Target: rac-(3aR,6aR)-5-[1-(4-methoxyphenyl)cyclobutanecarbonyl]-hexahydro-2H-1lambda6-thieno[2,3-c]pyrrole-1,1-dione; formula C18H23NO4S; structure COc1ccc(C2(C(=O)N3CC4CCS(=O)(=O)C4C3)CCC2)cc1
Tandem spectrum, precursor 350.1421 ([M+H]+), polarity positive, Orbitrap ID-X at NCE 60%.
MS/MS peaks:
133.065, 100 [C9H9O+]; 161.096, 8 [C11H13O+]; 91.054, 7 [C7H7+]; 147.080, 6 [C10H11O+]; 121.065, 4 [C8H9O+];
146.073, 3 [C10H10O+]; 105.070, 2 [C8H9+]; 118.041, 2 [C8H6O+]
